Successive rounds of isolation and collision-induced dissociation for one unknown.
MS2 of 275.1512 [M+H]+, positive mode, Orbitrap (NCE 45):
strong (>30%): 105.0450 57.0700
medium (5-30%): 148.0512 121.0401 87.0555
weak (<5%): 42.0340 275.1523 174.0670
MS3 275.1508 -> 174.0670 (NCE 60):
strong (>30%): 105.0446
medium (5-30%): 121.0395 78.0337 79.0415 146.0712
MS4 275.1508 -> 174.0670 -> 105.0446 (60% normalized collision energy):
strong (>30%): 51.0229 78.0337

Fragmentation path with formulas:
C14H19N4O2+ -(C5H11NO)-> C9H8N3O+
1. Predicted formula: C14H18N4O2
2. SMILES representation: CC(NC(=O)C(C)(C)C)c1nc(-c2ccncc2)no1
